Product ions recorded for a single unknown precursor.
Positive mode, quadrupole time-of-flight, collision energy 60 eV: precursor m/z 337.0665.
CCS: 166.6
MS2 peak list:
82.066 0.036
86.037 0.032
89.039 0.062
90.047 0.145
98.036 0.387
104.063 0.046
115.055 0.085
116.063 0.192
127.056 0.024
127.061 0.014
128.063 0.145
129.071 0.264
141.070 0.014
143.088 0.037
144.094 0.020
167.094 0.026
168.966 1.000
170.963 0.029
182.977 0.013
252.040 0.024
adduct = [M+H]+
neutral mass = 336.0586
formula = C14H17BrN4O
rdbe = 8
groups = tertiary amine; benzene ring; pyrrolidine; aryl bromide
smiles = O=c1nc(CN2CCCC2Cc2ccc(Br)cc2)[nH][nH]1
